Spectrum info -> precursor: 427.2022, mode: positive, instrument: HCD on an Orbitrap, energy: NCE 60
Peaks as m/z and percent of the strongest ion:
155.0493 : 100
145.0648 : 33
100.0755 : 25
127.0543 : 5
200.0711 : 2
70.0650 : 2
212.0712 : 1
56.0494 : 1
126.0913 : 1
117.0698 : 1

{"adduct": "[M+H]+", "candidate_formulas": "C20H32ClN4O2P (-0.5 ppm), C18H28FN6O3P (+1.1 ppm), C27H26N2O3 (+1.4 ppm), C18H32ClFN2O6 (+3.8 ppm), C22H26F4N2O2 (+4.4 ppm); 68 CHNOPSFCl formulas within 5 ppm", "formula": "C27H26N2O3", "fragments": "155.0493 C11H7O+, 127.0543 C10H7+, 100.0755 C5H10NO+", "rdbe": "16", "class": "Organoheterocyclic compounds > Indoles and derivatives > Naphthoylindoles", "smiles": "Cc1c(C(=O)c2cccc3ccccc23)c2cccc3c2n1C(CN1CCOCC1)CO3"}
